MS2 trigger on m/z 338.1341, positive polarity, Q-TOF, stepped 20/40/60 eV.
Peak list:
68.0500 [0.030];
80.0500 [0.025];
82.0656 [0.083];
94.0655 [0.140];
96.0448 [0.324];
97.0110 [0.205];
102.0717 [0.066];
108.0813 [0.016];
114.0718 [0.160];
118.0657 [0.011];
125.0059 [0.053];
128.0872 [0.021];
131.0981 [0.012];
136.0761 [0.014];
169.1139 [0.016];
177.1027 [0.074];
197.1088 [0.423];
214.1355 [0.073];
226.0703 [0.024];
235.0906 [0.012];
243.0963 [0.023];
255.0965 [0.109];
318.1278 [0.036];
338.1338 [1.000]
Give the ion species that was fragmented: [M+H]+
Which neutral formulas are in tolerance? C16H20FN3O2S (+2.4 ppm), C11H23N5O3S2 (+7.7 ppm), C9H21F2N3O8 (-8.4 ppm), C16H17F2N3O3 (+9.0 ppm), C15H28ClNOS2 (-9.7 ppm); 59 CHNOPSFCl formulas within 10 ppm
Neutral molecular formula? C16H20FN3O2S
Moieties: amide; tertiary amine; pyrrolidine; thiophene
SMILES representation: Cc1cc(CN2CC(F)CC2CNC(=O)Cc2cccs2)on1
Any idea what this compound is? N-{[(2S,4S)-4-fluoro-1-[(3-methyl-1,2-oxazol-5-yl)methyl]pyrrolidin-2-yl]methyl}-2-(thiophen-2-yl)acetamide
